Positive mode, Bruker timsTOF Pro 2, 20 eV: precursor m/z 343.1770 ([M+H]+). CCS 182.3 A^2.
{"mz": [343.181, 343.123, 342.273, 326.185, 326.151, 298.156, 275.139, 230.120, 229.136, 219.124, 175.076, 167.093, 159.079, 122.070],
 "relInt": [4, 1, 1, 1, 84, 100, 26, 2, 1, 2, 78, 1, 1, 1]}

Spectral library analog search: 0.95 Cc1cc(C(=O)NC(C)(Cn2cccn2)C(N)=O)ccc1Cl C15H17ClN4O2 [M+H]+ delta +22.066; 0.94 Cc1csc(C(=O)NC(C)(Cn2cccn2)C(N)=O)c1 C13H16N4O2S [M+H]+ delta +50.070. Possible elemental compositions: C18H22N4O3 (+1.6 ppm), C12H27ClN4O5 (+8.0 ppm), C15H26N4O3S (-8.3 ppm); 49 CHNOPSFCl formulas within 10 ppm. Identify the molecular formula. C18H22N4O3. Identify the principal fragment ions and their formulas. 326.151 C18H20N3O3+, 275.139 C15H19N2O3+. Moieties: amide; methoxy; benzene ring; pyrazole. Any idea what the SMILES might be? COc1ccc(CNC(=O)CNC(=O)C2CCc3[nH]ncc3C2)cc1.
